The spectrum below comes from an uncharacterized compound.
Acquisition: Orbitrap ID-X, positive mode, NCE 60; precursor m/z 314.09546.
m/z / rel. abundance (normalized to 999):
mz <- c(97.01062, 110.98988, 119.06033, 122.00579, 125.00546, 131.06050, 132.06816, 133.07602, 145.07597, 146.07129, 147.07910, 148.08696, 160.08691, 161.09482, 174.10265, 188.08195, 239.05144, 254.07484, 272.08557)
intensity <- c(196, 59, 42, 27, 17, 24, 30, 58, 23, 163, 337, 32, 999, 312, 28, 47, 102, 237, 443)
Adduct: [M+H]+
Neutral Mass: 313.0885
Fragments: 272.08557 C14H14N3OS+; 160.08691 C9H10N3+; 147.07910 C8H9N3+
Formula: C16H15N3O2S
Groups: ketone; benzene ring; thiophene; imidazole
Smiles: CC(=O)N=c1n(C)c2ccccc2n1CC(=O)c1cccs1
